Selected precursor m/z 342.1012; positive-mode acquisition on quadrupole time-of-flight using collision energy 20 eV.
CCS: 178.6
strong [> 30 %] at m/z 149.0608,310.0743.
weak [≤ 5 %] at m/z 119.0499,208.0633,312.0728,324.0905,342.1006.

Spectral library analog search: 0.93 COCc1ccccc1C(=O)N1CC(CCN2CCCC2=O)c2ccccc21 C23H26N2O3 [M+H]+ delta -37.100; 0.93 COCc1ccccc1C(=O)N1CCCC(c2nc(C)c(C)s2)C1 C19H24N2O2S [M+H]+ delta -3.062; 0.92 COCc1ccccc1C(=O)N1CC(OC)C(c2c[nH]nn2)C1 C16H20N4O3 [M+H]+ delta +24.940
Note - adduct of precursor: [M+H]+
Candidate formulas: C18H16ClN3O2 (+2.4 ppm), C13H14ClF2N7 (-8.2 ppm), C11H12F5N5O2 (+8.2 ppm); 79 CHNOPSFCl formulas within 10 ppm
Provide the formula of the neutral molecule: C18H16ClN3O2
Determine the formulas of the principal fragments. 310.0743 C17H13ClN3O+, 149.0608 C9H9O2+
Which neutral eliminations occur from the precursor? CH4O (methanol) to 310.0743
What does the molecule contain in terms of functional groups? amide, methoxy, benzene ring, pyrazole, aryl chloride
Predicted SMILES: COCc1ccccc1C(=O)Nc1ccn(-c2ccccc2Cl)n1
